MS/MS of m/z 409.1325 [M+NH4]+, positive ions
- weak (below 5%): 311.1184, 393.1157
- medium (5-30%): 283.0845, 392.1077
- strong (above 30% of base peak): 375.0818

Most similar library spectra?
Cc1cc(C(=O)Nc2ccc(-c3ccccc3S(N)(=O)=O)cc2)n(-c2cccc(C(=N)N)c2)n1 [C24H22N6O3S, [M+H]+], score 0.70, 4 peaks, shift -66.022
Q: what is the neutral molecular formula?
C18H18FN3O4S
Structural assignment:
NC(=O)c1ccc(CC(=O)Nc2cc(N3CCCS3(=O)=O)ccc2F)cc1
Which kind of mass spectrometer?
Bruker timsTOF Pro 2
Which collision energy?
20 eV
CCS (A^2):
188.7
